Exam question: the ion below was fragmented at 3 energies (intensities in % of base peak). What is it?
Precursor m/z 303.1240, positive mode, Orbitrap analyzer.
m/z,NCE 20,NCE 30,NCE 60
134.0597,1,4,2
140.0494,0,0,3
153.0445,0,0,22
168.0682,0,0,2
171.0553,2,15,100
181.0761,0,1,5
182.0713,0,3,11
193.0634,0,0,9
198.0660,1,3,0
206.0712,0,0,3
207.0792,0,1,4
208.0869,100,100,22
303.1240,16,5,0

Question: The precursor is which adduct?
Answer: [M+H]+
Question: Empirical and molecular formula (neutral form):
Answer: C18H14N4O
Question: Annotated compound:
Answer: 2-[3-(pyridin-4-yloxy)azetidin-1-yl]quinoline-4-carbonitrile
Question: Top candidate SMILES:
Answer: N#Cc1cc(N2CC(Oc3ccncc3)C2)nc2ccccc12
